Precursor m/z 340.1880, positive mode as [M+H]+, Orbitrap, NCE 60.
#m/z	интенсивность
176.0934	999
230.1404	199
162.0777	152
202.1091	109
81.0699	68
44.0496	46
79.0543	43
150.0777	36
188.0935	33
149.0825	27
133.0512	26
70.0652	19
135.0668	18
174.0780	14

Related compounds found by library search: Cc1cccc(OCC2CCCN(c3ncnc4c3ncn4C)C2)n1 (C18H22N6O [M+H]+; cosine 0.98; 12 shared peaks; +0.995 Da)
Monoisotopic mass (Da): 339.1808
Candidate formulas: C17H21N7O (-0.1 ppm), C19H24F3NO (-0.8 ppm), C17H29N3S2 (+1.3 ppm), C14H27F2N3O2S (+4.5 ppm); 18 CHNOPSFCl formulas within 5 ppm
Give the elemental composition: C17H21N7O
Which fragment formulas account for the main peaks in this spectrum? 230.1404 C12H16N5+; 202.1091 C10H12N5+; 176.0934 C8H10N5+; 162.0777 C7H8N5+; 81.0699 C6H9+
Give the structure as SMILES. Cc1cnc(OCC2CCCN(c3ncnc4c3cnn4C)C2)nc1
